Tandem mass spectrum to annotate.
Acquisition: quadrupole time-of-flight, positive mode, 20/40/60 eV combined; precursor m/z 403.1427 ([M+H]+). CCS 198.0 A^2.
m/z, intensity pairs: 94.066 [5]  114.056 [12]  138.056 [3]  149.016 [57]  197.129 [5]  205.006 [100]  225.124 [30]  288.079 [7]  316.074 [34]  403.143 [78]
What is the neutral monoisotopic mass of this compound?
402.1346
What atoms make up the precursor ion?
C21H24ClN2O4+
Annotated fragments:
316.074 C17H15ClNO3+; 225.124 C11H17N2O3+; 205.006 C11H6ClO2+; 149.016 C9H6Cl+; 114.056 C5H8NO2+
Suggest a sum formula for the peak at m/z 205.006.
C11H6ClO2+
Mass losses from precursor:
C4H9NO (morpholine) to 316.074
Which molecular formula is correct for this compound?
C21H23ClN2O4
What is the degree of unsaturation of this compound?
11
Groups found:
amide, benzene ring, piperidine, morpholine, furan, aryl chloride
Structure, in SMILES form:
O=C(c1ccc(-c2ccccc2Cl)o1)N1CCCC(C(=O)N2CCOCC2)C1
